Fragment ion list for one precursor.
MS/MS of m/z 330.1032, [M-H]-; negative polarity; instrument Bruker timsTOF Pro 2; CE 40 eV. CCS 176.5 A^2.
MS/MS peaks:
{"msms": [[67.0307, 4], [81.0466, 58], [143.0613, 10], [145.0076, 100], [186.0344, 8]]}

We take [M-H]-, so the intact neutral weighs 330.1032 + 1.0073 = 331.1105 Da.
Of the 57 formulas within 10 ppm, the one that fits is C15H17N5O2S (+0.5 ppm, RDBE 10).
Consistent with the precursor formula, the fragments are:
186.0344 C6H8N3O2S-, loss of C9H8N2
145.0076 C4H5N2O2S-, loss of C11H11N3
143.0613 C9H7N2-, loss of C6H9N3O2S
81.0466 C4H5N2-, loss of C11H11N3O2S
67.0307 C3H3N2-, loss of C12H13N3O2S
Verdict: CC(NS(=O)(=O)c1cnn(C)c1)c1cccc(-n2cccn2)c1 (formula C15H17N5O2S).
